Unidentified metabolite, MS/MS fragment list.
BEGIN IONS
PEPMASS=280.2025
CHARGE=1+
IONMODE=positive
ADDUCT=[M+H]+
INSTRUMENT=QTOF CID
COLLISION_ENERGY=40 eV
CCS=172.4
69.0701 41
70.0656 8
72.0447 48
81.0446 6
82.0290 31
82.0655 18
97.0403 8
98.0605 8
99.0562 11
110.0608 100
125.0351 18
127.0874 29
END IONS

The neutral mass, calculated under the [M+H]+ assumption, is 280.2025 - 1.0073 = 279.1952 Da.
Even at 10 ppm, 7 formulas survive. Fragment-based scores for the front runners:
C8H25N9S -0.5 ppm, 20%
C15H25N3O2 +2.0 ppm, 98%
C12H26FN3O3 -2.1 ppm, 29%
C13H30NO3P -4.0 ppm, 29%
C8H22FN9O +7.5 ppm, 50%
Fragment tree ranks C15H25N3O2 first (+2.0 ppm, RDBE 5).
Annotated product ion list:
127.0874 C6H11N2O+, loss of C9H15NO
125.0351 C5H5N2O2+, loss of C10H21N
110.0608 C6H8NO+, loss of C9H18N2O
99.0562 C4H7N2O+, loss of C11H19NO
98.0605 C5H8NO+, loss of C10H18N2O
82.0655 C5H8N+, loss of C10H18N2O2
82.0290 C4H4NO+, loss of C11H22N2O
72.0447 C3H6NO+, loss of C12H20N2O
69.0701 C5H9+, loss of C10H17N3O2
Suggested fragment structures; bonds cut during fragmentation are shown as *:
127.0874 *NCc1cc(CC)no1
125.0351 *C(=O)NCc1cc(*)no1
110.0608 *Cc1cc(CC)no1
99.0562 *CNC(=O)NC(*)C
Solution: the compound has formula C15H25N3O2 and SMILES CCc1cc(CNC(=O)NC(C)C2CCCCC2)on1.
